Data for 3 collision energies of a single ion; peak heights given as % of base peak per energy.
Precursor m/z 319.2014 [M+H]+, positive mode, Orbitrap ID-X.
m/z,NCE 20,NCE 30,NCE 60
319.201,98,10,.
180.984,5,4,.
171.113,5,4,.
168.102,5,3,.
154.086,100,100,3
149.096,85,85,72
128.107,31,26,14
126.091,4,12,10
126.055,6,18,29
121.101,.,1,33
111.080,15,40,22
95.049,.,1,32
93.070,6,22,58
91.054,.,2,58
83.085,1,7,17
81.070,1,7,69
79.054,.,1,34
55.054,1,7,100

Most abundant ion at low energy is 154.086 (C8H12NO2+); at high energy it is 55.054 (C4H7+).
1. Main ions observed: 154.086 C8H12NO2+; 149.096 C10H13O+; 128.107 C7H14NO+; 126.091 C7H12NO+; 126.055 C6H8NO2+; 121.101 C9H13+; 111.080 C7H11O+; 95.049 C6H7O+
2. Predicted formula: C18H26N2O3
3. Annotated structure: Cc1cc(CCNC(=O)N2CCC3(CCOC3)C2)cc(C)c1O
